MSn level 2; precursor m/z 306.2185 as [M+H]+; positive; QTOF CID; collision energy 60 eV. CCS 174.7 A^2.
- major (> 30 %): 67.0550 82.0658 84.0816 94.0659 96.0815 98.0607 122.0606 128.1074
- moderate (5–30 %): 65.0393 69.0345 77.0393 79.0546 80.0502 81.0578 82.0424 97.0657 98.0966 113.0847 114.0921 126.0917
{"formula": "C17H27N3O2", "smiles": "COC1CC(CN2CCCC2)N(Cc2ncc(C3CC3)o2)C1"}
